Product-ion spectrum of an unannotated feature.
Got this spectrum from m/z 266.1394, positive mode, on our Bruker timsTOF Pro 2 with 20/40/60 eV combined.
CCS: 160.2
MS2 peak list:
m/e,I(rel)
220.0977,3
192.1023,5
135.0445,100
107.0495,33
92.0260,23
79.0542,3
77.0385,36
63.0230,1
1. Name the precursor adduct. [M+H]+
2. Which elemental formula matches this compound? C14H19NO4
3. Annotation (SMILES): CCOC(=O)C(C)N(C)C(=O)c1cccc(OC)c1
